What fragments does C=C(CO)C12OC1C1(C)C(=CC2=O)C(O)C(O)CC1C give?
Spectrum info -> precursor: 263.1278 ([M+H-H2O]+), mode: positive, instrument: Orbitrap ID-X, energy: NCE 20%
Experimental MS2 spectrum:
147.0803 999 C10H11O+
99.0439 499 C5H7O2+
119.0854 439 C9H11+
173.0962 398 C12H13O+
71.0489 365 C4H7O+
263.1301 89
45.0334 79 C2H5O+
43.0179 63 C2H3O+
